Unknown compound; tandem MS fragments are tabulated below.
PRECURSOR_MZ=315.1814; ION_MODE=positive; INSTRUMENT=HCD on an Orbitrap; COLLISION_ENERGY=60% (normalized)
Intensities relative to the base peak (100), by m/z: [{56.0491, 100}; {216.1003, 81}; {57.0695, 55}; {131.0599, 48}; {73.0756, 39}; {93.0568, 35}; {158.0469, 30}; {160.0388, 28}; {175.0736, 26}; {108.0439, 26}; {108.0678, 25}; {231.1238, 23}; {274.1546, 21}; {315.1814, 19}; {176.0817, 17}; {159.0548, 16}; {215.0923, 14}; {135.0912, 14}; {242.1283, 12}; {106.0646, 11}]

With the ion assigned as [M+H]+, the free molecule has mass 315.1814 - 1.0073 = 314.1741.
Tolerance 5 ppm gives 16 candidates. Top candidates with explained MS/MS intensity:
C17H22N4O2 -0.5 ppm, 100%
C8H24FN8O2P -0.8 ppm, 66%
C9H24ClFN8O -1.4 ppm, 60%
C12H23ClN8 +2.2 ppm, 80%
C10H19FN10O +4.4 ppm, 73%
Best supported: C17H22N4O2, mass error -0.5 ppm, RDBE 9.
Main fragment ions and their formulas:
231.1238 C12H15N4O+, loss of C5H8O
216.1003 C11H12N4O+, loss of C6H11O
215.0923 C11H11N4O+, loss of C6H12O
131.0599 C8H7N2+, loss of C9H16N2O2
108.0678 C6H8N2+, loss of C11H15N2O2
108.0439 C6H6NO+, loss of C11H17N3O
93.0568 C6H7N+, loss of C11H16N3O2
57.0695 C4H9+, loss of C13H14N4O2; butyl cation
56.0491 C3H6N+, loss of C14H17N3O2
The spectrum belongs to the C17H22N4O2 compound COc1cc(Nc2ccc(NC(=O)CC(C)C)cc2)nc(C)n1.
